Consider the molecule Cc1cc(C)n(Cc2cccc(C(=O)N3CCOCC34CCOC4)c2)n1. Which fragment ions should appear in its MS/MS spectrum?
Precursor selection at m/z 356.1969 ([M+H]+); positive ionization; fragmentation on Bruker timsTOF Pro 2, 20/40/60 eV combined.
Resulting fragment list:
356.1976 [999] = C20H26N3O3+
260.1288 [45] = C15H18NO3+
230.1181 [50] = C14H16NO2+
213.1031 [421] = C13H13N2O+
185.1078 [101] = C12H13N2+
143.0822 [64]
129.0677 [42]
128.0626 [82]
119.0496 [133] = C8H7O+
117.0702 [42]
91.0545 [160] = C7H7+
81.0336 [47] = C5H5O+
Collision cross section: 180.3
